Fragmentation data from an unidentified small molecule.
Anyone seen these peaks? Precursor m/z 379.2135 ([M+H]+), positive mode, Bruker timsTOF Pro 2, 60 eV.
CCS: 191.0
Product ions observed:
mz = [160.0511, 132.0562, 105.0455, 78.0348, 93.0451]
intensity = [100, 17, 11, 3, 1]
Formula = C22H26N4O2
Smiles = Cc1ccc(CCN(CC2CCCO2)C(=O)c2cnn3ccc(C)nc23)cc1
